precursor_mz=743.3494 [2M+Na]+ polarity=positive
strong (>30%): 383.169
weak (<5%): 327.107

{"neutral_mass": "360.1798", "formula": "C18H24N4O4", "instrument": "Bruker timsTOF Pro 2", "collision_energy": "stepped 20/40/60 eV", "ccs": "276.7"}
